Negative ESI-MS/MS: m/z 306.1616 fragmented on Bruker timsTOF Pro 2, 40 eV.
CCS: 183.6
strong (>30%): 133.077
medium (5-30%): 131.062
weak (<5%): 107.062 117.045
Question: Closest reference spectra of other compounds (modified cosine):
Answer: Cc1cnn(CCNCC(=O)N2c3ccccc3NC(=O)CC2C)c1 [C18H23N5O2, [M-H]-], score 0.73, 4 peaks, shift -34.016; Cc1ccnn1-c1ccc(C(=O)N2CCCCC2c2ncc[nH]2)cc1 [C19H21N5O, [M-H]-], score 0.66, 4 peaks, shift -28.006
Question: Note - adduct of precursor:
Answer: [M-H]-
Question: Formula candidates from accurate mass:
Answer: C19H21N3O (+1.3 ppm), C11H25N5O3S (+3.5 ppm), C17H26NO2P (-4.0 ppm), C14H21F4N3 (+5.6 ppm), C13H26ClN3O3 (+8.5 ppm); 17 CHNOPSFCl formulas within 10 ppm
Question: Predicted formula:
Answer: C19H21N3O
Question: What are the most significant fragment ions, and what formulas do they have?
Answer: 133.077 C8H9N2-, 131.062 C8H7N2-, 117.045 C7H5N2-, 107.062 C6H7N2-
Question: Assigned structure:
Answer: C(NC(=O)c1cnc(C)nc1C1CC1)C1CC1c1ccccc1
